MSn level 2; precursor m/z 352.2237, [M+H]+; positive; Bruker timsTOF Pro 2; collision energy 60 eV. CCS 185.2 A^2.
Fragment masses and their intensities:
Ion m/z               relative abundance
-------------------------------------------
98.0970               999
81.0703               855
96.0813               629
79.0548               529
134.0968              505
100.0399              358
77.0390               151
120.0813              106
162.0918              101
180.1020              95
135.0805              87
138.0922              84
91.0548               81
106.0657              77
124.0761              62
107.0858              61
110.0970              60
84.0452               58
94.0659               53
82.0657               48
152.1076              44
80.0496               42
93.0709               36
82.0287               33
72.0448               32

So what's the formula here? C18H29N3O4
Q: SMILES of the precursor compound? CNC(=O)CC1(O)CCCN(C(=O)CCc2ncc(C(C)(C)C)o2)C1
